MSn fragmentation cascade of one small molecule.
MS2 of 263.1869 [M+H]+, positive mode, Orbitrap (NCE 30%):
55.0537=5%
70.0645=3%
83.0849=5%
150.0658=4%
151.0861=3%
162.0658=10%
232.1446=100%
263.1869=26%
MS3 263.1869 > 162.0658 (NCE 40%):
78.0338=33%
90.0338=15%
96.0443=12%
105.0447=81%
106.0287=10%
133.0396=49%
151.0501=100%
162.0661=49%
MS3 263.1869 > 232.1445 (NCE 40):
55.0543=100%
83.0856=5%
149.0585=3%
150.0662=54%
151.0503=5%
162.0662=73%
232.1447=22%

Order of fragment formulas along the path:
C14H23N4O+ -(C6H15N)-> C8H8N3O+
C14H23N4O+ -(CH5N)-> C13H18N3O+
Q: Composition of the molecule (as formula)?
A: C14H22N4O
Q: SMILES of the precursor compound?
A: CNC(=O)Nc1cnc(N2CCCCC2C)c(C)c1
